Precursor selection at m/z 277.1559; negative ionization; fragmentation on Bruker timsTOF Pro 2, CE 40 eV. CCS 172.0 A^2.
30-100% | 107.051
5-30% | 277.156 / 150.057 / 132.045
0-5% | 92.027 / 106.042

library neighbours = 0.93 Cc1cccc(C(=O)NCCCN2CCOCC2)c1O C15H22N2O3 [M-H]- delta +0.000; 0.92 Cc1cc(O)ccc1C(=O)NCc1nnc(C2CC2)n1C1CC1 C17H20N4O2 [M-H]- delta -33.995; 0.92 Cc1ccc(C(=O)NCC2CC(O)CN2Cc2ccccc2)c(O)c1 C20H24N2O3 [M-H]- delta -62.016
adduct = [M-H]-
formula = C15H22N2O3
smiles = Cc1ccc(C(=O)NCCCN2CCOCC2)c(O)c1
